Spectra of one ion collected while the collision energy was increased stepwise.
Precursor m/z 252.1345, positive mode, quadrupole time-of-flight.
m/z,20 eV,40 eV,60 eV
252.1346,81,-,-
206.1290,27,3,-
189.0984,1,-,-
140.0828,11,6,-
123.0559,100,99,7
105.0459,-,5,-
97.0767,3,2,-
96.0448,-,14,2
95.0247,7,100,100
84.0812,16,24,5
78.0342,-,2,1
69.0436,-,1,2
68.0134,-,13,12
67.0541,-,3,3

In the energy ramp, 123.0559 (C6H7N2O+) starts as the base peak and 95.0247 (C4H3N2O+) ends as it.
Adduct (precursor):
[M+H]+
Give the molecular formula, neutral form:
C12H17N3O3
2D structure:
CCn1cc(C(=O)NC2(C(=O)O)CCCC2)cn1
Name:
1-(1-ethyl-1H-pyrazole-4-amido)cyclopentane-1-carboxylic acid
